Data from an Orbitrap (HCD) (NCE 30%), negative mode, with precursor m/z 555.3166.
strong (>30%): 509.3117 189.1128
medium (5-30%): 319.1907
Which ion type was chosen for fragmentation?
[M+HCOO]-
If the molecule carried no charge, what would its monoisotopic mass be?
510.3193
Which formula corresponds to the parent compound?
C28H46O8
Which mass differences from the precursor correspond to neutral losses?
CH2O2 (formic acid from the adduct) to 509.3117
Chemical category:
Bile acids, alcohols and derivatives
How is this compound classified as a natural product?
Terpenoids; Steroids; Ecdysteroids
Report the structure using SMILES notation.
CC(CC(O)C(C)(O)C1CCC2(O)C3=CC(=O)C4CC(O)C(O)CC4(C)C3CCC12C)C(C)(O)CO
